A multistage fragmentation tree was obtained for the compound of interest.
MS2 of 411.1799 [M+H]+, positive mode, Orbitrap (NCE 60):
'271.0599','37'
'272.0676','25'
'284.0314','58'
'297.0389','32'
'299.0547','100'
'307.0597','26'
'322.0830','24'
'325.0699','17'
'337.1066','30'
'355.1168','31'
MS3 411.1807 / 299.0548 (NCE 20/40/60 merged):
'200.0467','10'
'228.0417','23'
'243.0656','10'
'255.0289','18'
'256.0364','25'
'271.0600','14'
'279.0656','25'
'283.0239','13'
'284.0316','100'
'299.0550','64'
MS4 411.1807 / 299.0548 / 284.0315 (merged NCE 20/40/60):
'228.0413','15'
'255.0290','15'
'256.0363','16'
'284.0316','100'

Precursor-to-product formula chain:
C24H27O6+, minus C8H16 gives C16H11O6+, minus CH3 gives C15H8O6+
{"formula": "C24H26O6", "np_class": "Shikimates and Phenylpropanoids; Xanthones", "smiles": "COc1c(O)cc2oc3cc(O)c4c(c3c(=O)c2c1CC=C(C)C)OC(C)(C)CC4", "name": "1-Isomangostin"}
